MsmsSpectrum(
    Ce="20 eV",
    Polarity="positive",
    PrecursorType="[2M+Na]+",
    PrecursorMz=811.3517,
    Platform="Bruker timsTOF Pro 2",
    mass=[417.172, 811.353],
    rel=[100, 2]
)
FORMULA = C19H24F2N4O3
PRECURSOR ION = C38H48F4N8NaO6+
